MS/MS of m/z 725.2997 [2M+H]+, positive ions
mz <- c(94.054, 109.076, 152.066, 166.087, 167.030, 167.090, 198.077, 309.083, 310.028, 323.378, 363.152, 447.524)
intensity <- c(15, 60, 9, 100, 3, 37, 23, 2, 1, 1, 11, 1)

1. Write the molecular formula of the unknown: C18H22N2O6
2. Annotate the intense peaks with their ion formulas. 198.077 C9H12NO4+, 166.087 C9H12NO2+, 109.076 C6H9N2+
3. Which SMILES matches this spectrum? COc1ccc(N2CC(C(=O)N3CCCC3C(=O)O)CC2=O)c(OC)c1
4. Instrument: Bruker timsTOF Pro 2
5. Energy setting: 60 eV
6. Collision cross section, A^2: 259.4
